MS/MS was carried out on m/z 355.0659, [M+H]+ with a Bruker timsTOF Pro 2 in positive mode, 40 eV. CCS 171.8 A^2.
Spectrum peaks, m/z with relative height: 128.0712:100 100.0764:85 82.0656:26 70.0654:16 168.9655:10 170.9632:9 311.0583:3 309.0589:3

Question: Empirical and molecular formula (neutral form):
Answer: C15H19BrN2O3
Question: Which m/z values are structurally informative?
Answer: 70.0654 = pyrrolinium (proline/pyrrolidine immonium)
Question: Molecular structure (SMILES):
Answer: c1ccc(CN(C)C(=O)CN2CCCC2C(=O)O)c(Br)c1
